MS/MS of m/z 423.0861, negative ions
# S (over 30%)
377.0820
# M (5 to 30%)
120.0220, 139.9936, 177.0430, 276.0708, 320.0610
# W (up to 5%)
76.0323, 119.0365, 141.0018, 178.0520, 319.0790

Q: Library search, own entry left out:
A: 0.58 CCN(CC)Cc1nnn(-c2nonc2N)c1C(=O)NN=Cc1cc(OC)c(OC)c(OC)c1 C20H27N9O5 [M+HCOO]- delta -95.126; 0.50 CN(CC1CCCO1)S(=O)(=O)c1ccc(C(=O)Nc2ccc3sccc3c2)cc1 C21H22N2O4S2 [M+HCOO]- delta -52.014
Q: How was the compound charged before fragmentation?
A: [M+HCOO]-
Q: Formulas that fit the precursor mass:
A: C17H18N2O6S (-1.7 ppm), C20H14N2O6 (+7.2 ppm), C15H15ClN6O4 (+9.4 ppm); 165 CHNOPSFCl formulas within 10 ppm
Q: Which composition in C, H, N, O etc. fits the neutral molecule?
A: C17H18N2O6S
Q: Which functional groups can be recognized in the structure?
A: ester, amide, methoxy, aniline nitrogen, sulfonamide, benzene ring
Q: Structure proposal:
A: COc1ccccc1N(C)S(=O)(=O)c1ccc(C(=O)OCC(N)=O)cc1
Q: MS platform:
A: Bruker timsTOF Pro 2
Q: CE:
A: 20/40/60 eV combined
Q: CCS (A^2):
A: 188.9
